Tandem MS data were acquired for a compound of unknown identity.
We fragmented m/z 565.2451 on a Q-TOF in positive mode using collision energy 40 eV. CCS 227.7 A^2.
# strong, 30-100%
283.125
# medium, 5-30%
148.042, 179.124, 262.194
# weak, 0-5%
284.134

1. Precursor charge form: [2M+H]+
2. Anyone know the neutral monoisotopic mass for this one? 282.1180
3. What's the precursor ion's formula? C28H33F4N4O4+
4. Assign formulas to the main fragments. 283.125 C14H17F2N2O2+
5. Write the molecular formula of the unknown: C14H16F2N2O2
6. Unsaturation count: 7
7. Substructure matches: amide, benzene ring
8. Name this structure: 3-[3-(2,2-difluoroethyl)-3-methylazetidine-1-carbonyl]benzamide
9. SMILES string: CC1(CC(F)F)CN(C(=O)c2cccc(C(N)=O)c2)C1
